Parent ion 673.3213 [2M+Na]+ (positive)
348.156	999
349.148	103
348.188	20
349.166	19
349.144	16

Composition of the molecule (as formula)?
C16H19N7O
What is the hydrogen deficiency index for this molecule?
11
Instrument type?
Bruker timsTOF Pro 2
CE:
20 eV
CCS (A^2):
249.0
